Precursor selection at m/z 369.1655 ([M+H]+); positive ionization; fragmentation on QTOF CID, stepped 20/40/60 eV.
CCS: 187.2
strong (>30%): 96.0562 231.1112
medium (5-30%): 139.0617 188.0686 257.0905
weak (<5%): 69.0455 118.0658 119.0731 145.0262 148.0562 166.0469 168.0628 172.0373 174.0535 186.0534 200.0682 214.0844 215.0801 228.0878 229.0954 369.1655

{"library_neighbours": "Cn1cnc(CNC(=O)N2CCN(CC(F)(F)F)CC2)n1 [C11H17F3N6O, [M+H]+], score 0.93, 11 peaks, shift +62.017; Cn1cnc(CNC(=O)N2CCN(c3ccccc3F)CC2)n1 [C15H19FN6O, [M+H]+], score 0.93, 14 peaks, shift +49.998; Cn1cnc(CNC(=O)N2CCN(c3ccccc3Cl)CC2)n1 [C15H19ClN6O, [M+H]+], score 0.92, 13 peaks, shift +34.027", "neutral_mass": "368.1572", "candidate_formulas": "C15H24ClF3N4O (-2.3 ppm), C16H19F3N6O (+2.7 ppm), C18H25FN2O3S (+3.3 ppm), C15H29O8P (-4.8 ppm), C9H24F3N6O4P (+9.1 ppm); 79 CHNOPSFCl formulas within 10 ppm", "formula": "C16H19F3N6O", "smiles": "Cn1cnc(CNC(=O)N2CCN(c3cccc(C(F)(F)F)c3)CC2)n1"}
